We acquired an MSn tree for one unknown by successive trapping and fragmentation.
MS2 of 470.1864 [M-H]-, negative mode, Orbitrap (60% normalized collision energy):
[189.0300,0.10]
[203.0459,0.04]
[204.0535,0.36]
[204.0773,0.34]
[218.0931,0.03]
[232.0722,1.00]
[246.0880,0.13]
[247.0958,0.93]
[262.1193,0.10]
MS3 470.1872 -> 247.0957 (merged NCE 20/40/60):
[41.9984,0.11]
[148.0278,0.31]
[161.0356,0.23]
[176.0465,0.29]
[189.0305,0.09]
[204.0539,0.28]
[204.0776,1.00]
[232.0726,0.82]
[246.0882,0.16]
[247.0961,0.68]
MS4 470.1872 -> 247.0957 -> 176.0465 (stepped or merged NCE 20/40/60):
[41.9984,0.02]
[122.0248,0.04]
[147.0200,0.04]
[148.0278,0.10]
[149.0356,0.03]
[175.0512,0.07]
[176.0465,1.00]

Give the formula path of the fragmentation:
C23H28N5O4S- -(C11H15N2OS)-> C12H13N3O3-
Formula: C23H29N5O4S
Smiles: CCN(Cc1nc2cc(OC)c(OC)cc2c(=O)[nH]1)C(=O)NCCN1CCc2sccc2C1
